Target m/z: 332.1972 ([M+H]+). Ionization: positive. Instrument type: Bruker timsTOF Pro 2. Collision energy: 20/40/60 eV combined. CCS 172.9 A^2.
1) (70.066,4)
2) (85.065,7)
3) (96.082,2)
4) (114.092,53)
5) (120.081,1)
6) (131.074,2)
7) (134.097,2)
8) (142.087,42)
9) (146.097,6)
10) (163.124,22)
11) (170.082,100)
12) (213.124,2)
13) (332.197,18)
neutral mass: 331.1896
formula: C18H25N3O3
precursor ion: C18H26N3O3+
fragments: 170.082 C8H12NO3+; 142.087 C7H12NO2+; 114.092 C6H12NO+
smiles: CN1CCN(C(=O)CN2CCCCC(O)C2=O)Cc2ccccc21
